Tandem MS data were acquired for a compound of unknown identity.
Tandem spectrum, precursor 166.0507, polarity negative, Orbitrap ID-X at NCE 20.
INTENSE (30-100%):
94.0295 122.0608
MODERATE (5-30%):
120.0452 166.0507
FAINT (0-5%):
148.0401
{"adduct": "[M-H]-", "neutral_losses": "CO2 (carbon dioxide) to 122.0608; CH2O2 (formic acid (or H2O + CO)) to 120.0452", "formula": "C8H9NO3", "smiles": "c1(CCC(=O)O)ccc(=O)[nH]c1"}
